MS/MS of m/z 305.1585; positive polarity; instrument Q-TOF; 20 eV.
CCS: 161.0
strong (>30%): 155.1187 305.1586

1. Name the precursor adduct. [M+H]+
2. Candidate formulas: C13H19F3N4O (+0.4 ppm), C12H23F3O5 (+4.8 ppm), C13H25ClN4S (+7.8 ppm); 23 CHNOPSFCl formulas within 10 ppm
3. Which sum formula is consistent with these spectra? C13H19F3N4O
4. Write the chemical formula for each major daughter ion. 155.1187 C8H15N2O+
5. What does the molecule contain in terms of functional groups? amide; tertiary amine; piperidine; imidazole; trifluoromethyl
6. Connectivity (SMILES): CC1CCC(C(N)=O)CN1Cc1nccn1CC(F)(F)F
7. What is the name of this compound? 6-methyl-1-{[1-(2,2,2-trifluoroethyl)-1H-imidazol-2-yl]methyl}piperidine-3-carboxamide
